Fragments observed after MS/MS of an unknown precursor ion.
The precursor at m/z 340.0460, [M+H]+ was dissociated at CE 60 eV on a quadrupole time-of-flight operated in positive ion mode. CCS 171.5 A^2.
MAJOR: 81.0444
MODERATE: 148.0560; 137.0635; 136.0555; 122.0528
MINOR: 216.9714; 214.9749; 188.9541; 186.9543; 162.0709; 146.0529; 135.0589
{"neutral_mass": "339.0383", "formula": "C14H15BrFN3O", "rdbe": "8", "smiles": "Fc1ccc(C2CN(Cc3c[nH]cn3)CCO2)cc1Br"}
